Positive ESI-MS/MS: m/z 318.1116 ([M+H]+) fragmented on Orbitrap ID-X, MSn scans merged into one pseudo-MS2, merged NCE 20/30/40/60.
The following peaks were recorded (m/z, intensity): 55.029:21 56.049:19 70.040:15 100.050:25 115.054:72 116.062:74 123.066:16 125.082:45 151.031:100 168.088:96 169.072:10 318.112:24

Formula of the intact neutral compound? C15H16ClN5O. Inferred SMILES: O=C(NC1CCc2c(Cl)cccc21)N1CCn2cnnc2C1.
